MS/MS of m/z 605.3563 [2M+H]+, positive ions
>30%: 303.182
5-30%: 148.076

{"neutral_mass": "302.1743", "formula": "C16H22N4O2", "smiles": "c1cc(NC(C)=O)ccc1CNc1nnc(CC(C)(C)C)o1", "name": "N-[4-({[5-(2,2-dimethylpropyl)-1,3,4-oxadiazol-2-yl]amino}methyl)phenyl]acetamide", "instrument": "Bruker timsTOF Pro 2", "collision_energy": "20 eV", "ccs": "242.4"}
